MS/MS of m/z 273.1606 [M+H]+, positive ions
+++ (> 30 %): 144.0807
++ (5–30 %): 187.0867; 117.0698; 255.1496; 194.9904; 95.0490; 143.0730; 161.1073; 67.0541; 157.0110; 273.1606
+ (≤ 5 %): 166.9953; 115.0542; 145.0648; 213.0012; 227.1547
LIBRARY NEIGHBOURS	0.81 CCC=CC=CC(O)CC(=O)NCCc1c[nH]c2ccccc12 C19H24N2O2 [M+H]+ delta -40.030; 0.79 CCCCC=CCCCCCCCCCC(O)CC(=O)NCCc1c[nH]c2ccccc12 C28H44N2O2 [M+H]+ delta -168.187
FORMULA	C16H20N2O2
FRAGMENTS	255.1496 C16H19N2O+; 187.0867 C11H11N2O+; 161.1073 C10H13N2+; 144.0807 C10H10N+; 143.0730 C10H9N+; 115.0542 C9H7+; 95.0490 C6H7O+; 67.0541 C5H7+
NEUTRAL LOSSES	H2O (water) to 255.1496
SMILES	O=C(NCCc1ccc2[nH]ccc2c1)C1(O)CCCC1
INSTRUMENT	Orbitrap ID-X
COLLISION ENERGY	merged NCE 20/30/60
